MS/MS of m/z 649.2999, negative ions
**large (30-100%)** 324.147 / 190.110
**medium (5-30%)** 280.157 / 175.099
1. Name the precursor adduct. [2M-H]-
2. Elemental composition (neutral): C17H19N5O2
3. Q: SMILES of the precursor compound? c1cc2nnc(C(C)(C)C)n2nc1NCc1ccc(C(=O)O)cc1
4. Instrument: Bruker timsTOF Pro 2
5. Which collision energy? stepped 20/40/60 eV
6. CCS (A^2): 273.6
